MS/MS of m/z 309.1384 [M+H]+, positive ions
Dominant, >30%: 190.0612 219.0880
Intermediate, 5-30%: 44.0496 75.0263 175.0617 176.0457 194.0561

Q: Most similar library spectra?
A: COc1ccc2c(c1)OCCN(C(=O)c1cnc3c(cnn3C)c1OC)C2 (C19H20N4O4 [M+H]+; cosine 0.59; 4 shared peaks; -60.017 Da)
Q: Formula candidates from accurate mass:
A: C14H20N4O2S (+1.4 ppm), C11H21FN4O3S (-2.3 ppm), C12H25N2O3PS (-4.0 ppm); 17 CHNOPSFCl formulas within 5 ppm
Q: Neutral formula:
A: C14H20N4O2S
Q: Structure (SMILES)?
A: COc1c(C(=O)NCCSC(C)C)cnc2c1cnn2C
Q: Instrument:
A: Orbitrap ID-X
Q: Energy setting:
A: 30% (normalized)
